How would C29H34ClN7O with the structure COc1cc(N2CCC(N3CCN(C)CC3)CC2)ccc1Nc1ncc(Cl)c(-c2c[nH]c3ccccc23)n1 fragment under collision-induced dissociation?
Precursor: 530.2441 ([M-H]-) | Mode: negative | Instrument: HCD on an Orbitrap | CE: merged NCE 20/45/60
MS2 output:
Peak m/z | rel. int.
:--- | :---
141.0456 | 0.10
498.2162 | 0.22
515.2186 | 0.58
530.2419 | 1.00
